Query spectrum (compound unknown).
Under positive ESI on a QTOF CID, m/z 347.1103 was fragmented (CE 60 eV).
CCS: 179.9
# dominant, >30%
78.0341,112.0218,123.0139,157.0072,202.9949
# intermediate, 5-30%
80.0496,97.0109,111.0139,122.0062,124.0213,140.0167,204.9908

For [M+H]+ the neutral molecule weighs 347.1103 - 1.0073 = 346.1030.
Searched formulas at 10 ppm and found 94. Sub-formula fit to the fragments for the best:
C13H20FN4O2PS +0.5 ppm, 97%
C12H16F2N6O2S +1.9 ppm, 97%
C14H22N2O4S2 +2.7 ppm, 97%
C11H18ClF3N4O3 +3.1 ppm, 84%
C10H18F3N4O4P +3.6 ppm, 97%
Result: C14H22N2O4S2 (+2.7 ppm, RDBE 5). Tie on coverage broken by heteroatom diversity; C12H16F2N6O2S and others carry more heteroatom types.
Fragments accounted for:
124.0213 C6H6NS+, loss of C8H17NO4S
123.0139 C6H5NS+, loss of C8H18NO4S
112.0218 C5H6NS+, loss of C9H17NO4S
111.0139 C5H5NS+, loss of C9H18NO4S
78.0341 C5H4N+, loss of C9H19NO4S2
Verdict: COC(=O)CSc1ccc(S(=O)(=O)N(C(C)C)C(C)C)cn1 (formula C14H22N2O4S2).
